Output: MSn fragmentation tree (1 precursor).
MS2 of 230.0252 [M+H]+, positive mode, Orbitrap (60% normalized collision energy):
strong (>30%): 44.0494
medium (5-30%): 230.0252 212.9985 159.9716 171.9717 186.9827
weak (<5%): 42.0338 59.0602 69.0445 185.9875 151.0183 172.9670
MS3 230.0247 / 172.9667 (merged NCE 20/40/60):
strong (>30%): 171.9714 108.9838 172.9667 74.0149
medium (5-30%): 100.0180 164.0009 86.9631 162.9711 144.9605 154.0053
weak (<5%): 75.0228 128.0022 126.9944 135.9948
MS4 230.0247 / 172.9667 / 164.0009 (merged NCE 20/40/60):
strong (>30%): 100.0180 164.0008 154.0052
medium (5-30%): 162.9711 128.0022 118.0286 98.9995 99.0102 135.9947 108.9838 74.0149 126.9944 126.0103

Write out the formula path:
C9H10Cl2N3+, minus C3H7N gives C6H3Cl2N2+
1. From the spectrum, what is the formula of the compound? C9H9Cl2N3
2. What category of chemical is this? Benzenoids > Benzene and substituted derivatives > Halobenzenes
3. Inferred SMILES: Clc1cccc(Cl)c1NC1=NCCN1
4. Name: clonidine
